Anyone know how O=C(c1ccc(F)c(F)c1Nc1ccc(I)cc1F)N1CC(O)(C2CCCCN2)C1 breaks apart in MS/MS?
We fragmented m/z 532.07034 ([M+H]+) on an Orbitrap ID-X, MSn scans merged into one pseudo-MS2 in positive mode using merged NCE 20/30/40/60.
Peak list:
84.08037 / 60%, 112.11190 / 25%, 122.09622 / 29%, 139.12283 / 37%, 140.10680 / 17%, 174.02752 / 18%, 181.03213 / 17%, 200.03046 / 65%, 201.03829 / 24%, 221.04449 / 100%, 229.03311 / 77%, 249.03926 / 91%
